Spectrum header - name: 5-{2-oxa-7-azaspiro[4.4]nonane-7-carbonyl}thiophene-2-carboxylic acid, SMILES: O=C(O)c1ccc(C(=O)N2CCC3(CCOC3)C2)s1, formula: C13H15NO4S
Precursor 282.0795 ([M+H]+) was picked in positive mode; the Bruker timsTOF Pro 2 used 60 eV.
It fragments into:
77.0393[0.03] "C6H5+"; 82.9956[0.29] "C4H3S+"; 91.0551[0.02] "C7H7+"; 110.9906[1.00] "C5H3OS+"; 154.9802[0.80] "C6H3O3S+"
Ion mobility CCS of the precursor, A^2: 164.1
